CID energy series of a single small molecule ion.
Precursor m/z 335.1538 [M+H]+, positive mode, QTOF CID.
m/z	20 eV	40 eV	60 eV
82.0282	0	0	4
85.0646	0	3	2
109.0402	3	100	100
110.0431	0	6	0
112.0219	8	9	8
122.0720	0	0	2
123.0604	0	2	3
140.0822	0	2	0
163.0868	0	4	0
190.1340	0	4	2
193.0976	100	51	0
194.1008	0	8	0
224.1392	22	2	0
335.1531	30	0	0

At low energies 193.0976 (C10H13N2O2+) dominates the spectrum; 109.0402 (C5H5N2O+) does so at high energies.
Q: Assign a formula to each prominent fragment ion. 224.1392 C11H18N3O2+, 193.0976 C10H13N2O2+, 109.0402 C5H5N2O+. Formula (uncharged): C16H22N4O2S. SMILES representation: Cc1c(C(=O)N(C)CCc2nccs2)cnn1C1CCOCC1. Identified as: N,5-dimethyl-1-(oxan-4-yl)-N-[2-(1,3-thiazol-2-yl)ethyl]-1H-pyrazole-4-carboxamide.
